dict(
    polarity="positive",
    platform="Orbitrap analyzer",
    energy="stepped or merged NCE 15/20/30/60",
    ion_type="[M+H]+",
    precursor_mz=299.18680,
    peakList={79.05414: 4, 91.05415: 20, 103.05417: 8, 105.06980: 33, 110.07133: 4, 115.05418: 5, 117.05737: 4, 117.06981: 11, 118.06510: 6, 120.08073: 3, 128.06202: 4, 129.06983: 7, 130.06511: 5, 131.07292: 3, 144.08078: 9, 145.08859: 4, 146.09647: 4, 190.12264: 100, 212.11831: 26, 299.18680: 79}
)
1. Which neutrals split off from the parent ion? C4H9NO (morpholine) to 212.11831
2. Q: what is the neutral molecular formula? C17H22N4O
3. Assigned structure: n1cnc(C)cc1NC(CN1CCOCC1)c1ccccc1
